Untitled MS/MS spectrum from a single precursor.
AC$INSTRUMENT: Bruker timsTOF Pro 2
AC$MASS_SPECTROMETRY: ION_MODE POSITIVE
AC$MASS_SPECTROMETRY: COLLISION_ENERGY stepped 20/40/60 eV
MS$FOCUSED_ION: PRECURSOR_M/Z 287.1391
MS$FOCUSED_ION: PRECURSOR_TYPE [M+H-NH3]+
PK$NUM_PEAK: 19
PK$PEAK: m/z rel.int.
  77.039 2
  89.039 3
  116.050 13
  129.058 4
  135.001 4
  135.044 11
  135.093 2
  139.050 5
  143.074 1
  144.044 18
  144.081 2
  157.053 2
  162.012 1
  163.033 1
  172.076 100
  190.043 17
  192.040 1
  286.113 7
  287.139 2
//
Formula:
C16H21N3O3
Tentative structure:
CCn1cc(C(=O)N(CCOC)CC(N)=O)c2ccccc21
